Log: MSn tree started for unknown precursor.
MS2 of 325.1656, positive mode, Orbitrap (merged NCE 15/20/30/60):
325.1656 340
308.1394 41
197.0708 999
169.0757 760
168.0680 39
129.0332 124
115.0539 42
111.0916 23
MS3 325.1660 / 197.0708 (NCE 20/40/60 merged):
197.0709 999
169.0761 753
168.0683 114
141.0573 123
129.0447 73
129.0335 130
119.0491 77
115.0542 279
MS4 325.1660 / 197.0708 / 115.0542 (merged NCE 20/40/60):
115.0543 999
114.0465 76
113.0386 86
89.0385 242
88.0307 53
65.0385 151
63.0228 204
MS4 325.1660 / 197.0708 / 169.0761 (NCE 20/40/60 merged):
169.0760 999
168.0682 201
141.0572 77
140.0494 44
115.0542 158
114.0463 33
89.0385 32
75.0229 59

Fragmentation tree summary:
C18H21N4O2+, minus C6H12N2O gives C12H9N2O+, minus CO gives C11H9N2+
1. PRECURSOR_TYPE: [M+H]+
2. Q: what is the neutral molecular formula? C18H20N4O2
3. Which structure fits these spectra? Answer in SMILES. Cc1ccc(-c2ccc(C(=O)NC3CCC(C(N)=O)C3)cc2)nn1
